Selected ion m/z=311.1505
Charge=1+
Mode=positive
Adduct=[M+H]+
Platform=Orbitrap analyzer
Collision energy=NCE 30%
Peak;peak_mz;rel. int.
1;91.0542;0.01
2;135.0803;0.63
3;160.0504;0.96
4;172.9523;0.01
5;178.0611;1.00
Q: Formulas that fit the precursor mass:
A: C9H20ClFN8O (-0.1 ppm), C8H20FN8O2P (+0.4 ppm), C17H18N4O2 (+0.8 ppm), C14H22ClF3N2 (+2.8 ppm), C9H22N6O4S (+2.9 ppm); 16 CHNOPSFCl formulas within 5 ppm
Q: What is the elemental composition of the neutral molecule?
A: C17H18N4O2
Q: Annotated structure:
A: COc1cc(C)cc(CNC(=O)c2cnn3ccc(C)nc23)c1
